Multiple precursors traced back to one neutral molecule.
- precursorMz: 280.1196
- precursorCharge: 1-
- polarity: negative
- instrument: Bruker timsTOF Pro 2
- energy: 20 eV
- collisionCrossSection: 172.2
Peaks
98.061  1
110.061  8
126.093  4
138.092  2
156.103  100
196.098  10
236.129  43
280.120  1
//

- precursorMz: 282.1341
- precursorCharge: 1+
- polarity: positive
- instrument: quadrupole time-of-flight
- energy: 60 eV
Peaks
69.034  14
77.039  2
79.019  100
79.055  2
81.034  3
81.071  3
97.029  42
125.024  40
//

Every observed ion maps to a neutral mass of 281.1269 from 280.1196 as [M-H]-; 281.1268 from 282.1341 as [M+H]+.
1. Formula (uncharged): C14H19NO5
2. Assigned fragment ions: from the [M+H]+ precursor, 125.024 C6H5O3+; 97.029 C5H5O2+; 81.034 C5H5O+; 79.019 C5H3O+; 69.034 C4H5O+
3. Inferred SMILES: CCC1OCCC1C(=O)N(C)Cc1ccc(C(=O)O)o1
